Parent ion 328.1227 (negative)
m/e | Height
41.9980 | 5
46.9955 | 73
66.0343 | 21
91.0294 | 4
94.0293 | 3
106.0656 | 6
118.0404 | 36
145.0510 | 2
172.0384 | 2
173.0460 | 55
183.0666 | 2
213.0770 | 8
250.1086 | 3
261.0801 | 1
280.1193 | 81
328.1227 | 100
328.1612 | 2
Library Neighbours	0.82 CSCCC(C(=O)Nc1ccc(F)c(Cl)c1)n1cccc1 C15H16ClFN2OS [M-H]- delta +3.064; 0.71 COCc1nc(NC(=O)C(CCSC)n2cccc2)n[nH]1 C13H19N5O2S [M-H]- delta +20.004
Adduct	[M-H]-
Formula	C16H19N5OS
Precursor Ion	C16H18N5OS-
Neutral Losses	CH4S (methanethiol) to 280.1193
Smiles	C(CCSC)(C(=O)NCc1nnc2ccccn12)n1cccc1
Instrument	Orbitrap ID-X
Collision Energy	NCE 20/30/60 merged
